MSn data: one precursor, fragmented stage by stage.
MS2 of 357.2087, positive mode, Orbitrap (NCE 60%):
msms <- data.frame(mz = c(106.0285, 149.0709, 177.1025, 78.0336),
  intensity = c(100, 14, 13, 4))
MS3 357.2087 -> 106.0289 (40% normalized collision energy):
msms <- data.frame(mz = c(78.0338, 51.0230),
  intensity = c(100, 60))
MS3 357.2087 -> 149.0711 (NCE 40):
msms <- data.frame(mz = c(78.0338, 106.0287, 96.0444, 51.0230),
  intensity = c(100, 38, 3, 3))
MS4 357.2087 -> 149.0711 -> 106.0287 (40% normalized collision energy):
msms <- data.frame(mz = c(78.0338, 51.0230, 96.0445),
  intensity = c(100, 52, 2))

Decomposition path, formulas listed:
C20H26FN4O+ -(C14H22FN3)-> C6H4NO+
C20H26FN4O+ -(C12H17FN2)-> C8H9N2O+ -(C2H5N)-> C6H4NO+
Adduct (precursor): [M+H]+. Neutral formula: C20H25FN4O. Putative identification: Niaprazine. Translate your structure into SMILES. C1CN(c2ccc(F)cc2)CCN1CCC(C)NC(=O)c1cccnc1.
